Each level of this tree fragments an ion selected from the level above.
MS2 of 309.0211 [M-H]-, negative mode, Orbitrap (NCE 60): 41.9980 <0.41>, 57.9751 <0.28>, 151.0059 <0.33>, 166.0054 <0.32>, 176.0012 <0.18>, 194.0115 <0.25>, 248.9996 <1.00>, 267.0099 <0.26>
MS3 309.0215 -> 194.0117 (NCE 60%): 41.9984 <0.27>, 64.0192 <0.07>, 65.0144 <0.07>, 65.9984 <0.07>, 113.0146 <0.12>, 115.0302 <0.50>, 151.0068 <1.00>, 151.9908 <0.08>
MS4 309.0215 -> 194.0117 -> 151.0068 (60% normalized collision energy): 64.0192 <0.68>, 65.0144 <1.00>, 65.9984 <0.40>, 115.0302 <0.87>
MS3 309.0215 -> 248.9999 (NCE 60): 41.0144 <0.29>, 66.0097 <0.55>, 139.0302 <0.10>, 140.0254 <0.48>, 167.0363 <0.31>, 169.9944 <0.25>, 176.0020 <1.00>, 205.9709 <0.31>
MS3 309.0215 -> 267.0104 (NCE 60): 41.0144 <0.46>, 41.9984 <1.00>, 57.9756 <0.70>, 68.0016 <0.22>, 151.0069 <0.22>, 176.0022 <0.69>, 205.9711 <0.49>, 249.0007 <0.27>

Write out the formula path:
C12H10ClN4O2S- -(C2H4O2)-> C10H6ClN4S-
C12H10ClN4O2S- -(C2H2O)-> C10H8ClN4OS-
formula: C12H11ClN4O2S
smiles: CSc1nc(=O)c(-c2cc(Cl)ccc2NC(C)=O)n[nH]1
